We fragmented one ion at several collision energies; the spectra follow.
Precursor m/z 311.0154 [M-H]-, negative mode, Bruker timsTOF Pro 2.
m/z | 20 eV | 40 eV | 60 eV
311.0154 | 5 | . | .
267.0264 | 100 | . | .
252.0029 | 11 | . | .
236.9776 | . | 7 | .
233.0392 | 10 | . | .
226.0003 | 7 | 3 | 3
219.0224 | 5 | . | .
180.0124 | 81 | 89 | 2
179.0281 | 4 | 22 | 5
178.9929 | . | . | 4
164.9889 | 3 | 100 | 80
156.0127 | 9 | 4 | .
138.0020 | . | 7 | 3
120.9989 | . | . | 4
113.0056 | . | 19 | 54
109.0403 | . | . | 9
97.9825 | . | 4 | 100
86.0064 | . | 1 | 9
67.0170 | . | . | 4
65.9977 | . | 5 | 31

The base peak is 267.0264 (C11H11N2O2S2-) when the collision energy is low and 97.9825 (C4H2OS-) when it is high.
Question: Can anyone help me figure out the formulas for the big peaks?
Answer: 267.0264 C11H11N2O2S2-; 252.0029 C10H8N2O2S2-; 164.9889 C7H3NO2S-; 113.0056 C5H5OS-; 97.9825 C4H2OS-
Question: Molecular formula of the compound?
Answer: C12H12N2O4S2
Question: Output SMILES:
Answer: COc1csc(C(=O)NCCc2nc(C(=O)O)cs2)c1
